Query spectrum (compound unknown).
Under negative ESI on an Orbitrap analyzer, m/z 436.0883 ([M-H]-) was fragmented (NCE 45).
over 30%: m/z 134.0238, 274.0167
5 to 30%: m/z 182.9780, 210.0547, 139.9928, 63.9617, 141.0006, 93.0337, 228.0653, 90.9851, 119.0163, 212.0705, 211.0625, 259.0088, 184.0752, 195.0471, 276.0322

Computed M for [M-H]-: 436.0883 + 1.0073 = 437.0956
Formula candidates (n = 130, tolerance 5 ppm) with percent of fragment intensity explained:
C21H16FN5O3S -0.5 ppm, 100%
C12H18F2N9O3PS -0.7 ppm, 100%
C17H20F4N3O2PS +1.3 ppm, 100%
C20H23NO6S2 -2.5 ppm, 100%
Candidate C20H23NO6S2 preferred (-2.5 ppm, RDBE 10); candidates such as C21H16FN5O3S achieve the same coverage only with more heteroatom kinds.
Interpreting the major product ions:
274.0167 C13H8NO4S-, loss of C7H14O2S
210.0547 C13H8NO2-, loss of C7H14O4S2
182.9780 C4H7O4S2-, loss of C16H15NO2
139.9928 C6H4O2S-, loss of C14H18NO4S
134.0238 C7H4NO2-, loss of C13H18O4S2
Structure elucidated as CC(C)Oc1ccccc1NC(=O)c1ccc(S(=O)(=O)C2CCS(=O)(=O)C2)cc1; its formula is C20H23NO6S2.
